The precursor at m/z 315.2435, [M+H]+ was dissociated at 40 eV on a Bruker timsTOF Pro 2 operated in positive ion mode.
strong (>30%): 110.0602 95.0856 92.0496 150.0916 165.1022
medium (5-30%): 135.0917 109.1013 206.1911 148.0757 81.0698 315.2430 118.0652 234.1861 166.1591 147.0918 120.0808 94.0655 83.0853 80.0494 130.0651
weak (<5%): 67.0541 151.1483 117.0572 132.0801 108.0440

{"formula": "C20H30N2O", "smiles": "c1cncc(C2OCCC2NC2CCC3(CCCCC3)CC2)c1"}
